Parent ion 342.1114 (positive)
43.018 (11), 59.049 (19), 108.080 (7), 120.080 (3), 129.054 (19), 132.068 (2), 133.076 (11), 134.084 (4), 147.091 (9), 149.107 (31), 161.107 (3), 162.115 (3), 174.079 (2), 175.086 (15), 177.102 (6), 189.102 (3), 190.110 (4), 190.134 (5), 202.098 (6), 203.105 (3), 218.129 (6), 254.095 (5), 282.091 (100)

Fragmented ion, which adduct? [M+H]+
Enter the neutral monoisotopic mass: 341.1045
So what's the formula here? C14H19N3O5S
Report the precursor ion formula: C14H20N3O5S+
What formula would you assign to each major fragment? 282.091 C12H16N3O3S+; 218.129 C12H16N3O+; 177.102 C10H13N2O+; 175.086 C10H11N2O+; 133.076 C8H9N2+; 129.054 C6H9O3+; 59.049 C3H7O+; 43.018 C2H3O+
Substructure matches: ester; amide; aniline nitrogen; sulfonamide; benzene ring
Annotation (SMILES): CC(=O)OC(C)(C)C(=O)Nc1ccc2c(c1)N(C)S(=O)(=O)N2C
Which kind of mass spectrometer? Orbitrap ID-X
Energy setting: NCE 15/20/60 merged
